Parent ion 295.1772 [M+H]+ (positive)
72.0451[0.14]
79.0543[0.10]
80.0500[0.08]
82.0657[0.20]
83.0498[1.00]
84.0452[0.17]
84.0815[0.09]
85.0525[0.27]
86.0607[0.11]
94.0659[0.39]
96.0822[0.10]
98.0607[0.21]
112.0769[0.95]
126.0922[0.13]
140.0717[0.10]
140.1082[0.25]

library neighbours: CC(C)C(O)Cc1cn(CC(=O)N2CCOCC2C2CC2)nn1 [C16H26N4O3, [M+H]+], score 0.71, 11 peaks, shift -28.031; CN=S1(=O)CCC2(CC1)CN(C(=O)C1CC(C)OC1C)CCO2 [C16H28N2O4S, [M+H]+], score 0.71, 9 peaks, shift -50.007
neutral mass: 294.1692
formula: C14H22N4O3
smiles: O=C(Cn1cc(CCCO)nn1)N1CCOCC1C1CC1
instrument: Bruker timsTOF Pro 2
collision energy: 40 eV
ccs: 173.8
